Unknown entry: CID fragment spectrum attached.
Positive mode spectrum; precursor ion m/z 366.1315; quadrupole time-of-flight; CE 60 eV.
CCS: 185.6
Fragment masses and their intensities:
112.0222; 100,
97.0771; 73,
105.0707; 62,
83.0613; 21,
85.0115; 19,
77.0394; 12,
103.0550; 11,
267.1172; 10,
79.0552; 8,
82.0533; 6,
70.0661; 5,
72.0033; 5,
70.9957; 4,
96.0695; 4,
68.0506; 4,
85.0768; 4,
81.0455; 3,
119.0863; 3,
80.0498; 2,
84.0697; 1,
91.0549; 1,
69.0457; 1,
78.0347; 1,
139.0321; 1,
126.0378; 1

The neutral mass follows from [M+H]+ as 366.1315 - 1.0073 = 365.1242 Da.
formula_candidates=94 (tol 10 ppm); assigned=C17H23N3O2S2; error=+2.9 ppm; rdbe=8
My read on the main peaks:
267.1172 C13H19N2O2S+, loss of C4H5NS
112.0222 C5H6NS+, loss of C12H18N2O2S
105.0707 C8H9+, loss of C9H15N3O2S2
103.0550 C8H7+, loss of C9H17N3O2S2
97.0771 C5H9N2+, loss of C12H15NO2S2
83.0613 C4H7N2+, loss of C13H17NO2S2
82.0533 C4H6N2+, loss of C13H18NO2S2
77.0394 C6H5+, loss of C11H19N3O2S2; phenyl
70.0661 C4H8N+, loss of C13H16N2O2S2
Give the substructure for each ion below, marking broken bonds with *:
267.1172 *CN1CCN(S(=O)(=O)c2cc(C)ccc2C)CC1
112.0222 *Cc1ncc(C)s1
105.0707 *c1cc(C)ccc1C
103.0550 *c1cc(C)ccc1C
Output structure Cc1ccc(C)c(S(=O)(=O)N2CCN(Cc3ncc(C)s3)CC2)c1, formula C17H23N3O2S2.
